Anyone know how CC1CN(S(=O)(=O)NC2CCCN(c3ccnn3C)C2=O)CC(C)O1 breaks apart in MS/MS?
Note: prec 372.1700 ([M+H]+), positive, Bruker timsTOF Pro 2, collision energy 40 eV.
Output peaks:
{"masses": [98.072, 98.097, 99.056, 110.072, 116.108, 148.088, 150.103, 165.115, 177.114, 193.109, 229.076, 257.071],
 "heights": [7, 4, 5, 6, 8, 4, 7, 16, 3, 11, 28, 100],
 "label": ["C4H8N3+", "C6H12N+", "", "C5H8N3+", "C6H14NO+", "C8H10N3+", "C8H12N3+", "C8H13N4+", "C9H13N4+", "C9H13N4O+", "C8H13N4O2S+", "C9H13N4O3S+"]}
Collision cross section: 187.8
